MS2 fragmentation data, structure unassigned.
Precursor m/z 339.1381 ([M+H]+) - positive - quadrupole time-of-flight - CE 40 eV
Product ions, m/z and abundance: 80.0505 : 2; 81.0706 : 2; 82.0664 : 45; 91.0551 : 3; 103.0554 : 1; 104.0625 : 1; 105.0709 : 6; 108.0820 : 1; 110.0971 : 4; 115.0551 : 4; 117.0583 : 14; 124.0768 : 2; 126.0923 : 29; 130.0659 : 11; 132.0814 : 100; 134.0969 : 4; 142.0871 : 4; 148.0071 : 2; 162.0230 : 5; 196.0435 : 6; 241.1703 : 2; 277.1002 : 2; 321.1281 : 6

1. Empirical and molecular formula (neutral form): C16H22N2O4S
2. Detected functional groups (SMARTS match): carboxylic acid, sulfonamide, benzene ring, pyrrolidine
3. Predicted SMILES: O=C(O)CCC1CCN(S(=O)(=O)N2CCc3ccccc3C2)C1
